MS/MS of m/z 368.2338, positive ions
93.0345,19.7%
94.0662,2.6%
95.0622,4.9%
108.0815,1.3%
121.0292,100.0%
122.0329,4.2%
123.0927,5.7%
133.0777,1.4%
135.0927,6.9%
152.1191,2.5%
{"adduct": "[M+H]+", "formula": "C22H29N3O2", "precursor_ion": "C22H30N3O2+", "groups": "amide; benzene ring; pyrrolidine; pyrazole", "smiles": "Cn1cc(C2CCN(C(=O)c3ccc(OCC4CCCCC4)cc3)C2)cn1", "instrument": "Bruker timsTOF Pro 2", "collision_energy": "60 eV", "ccs": "205.8"}
